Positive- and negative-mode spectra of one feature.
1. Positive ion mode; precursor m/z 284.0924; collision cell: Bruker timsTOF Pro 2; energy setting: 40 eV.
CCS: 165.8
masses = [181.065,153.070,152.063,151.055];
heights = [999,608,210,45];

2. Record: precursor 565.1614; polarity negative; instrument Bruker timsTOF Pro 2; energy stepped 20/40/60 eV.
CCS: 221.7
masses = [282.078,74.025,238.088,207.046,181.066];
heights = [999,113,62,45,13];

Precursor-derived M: 283.0851 from 284.0924 as [M+H]+, 283.0843 from 565.1614 as [2M-H]-.
FORMULA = C16H13NO4
FRAGMENTS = from the [M+H]+ precursor, 181.065 C13H9O+, 153.070 C12H9+, 152.063 C12H8+, 151.055 C12H7+
SMILES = c12cc(CC(=O)NCC(=O)O)oc1ccc1ccccc12
NAME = 2-(2-{naphtho[2,1-b]furan-2-yl}acetamido)acetic acid
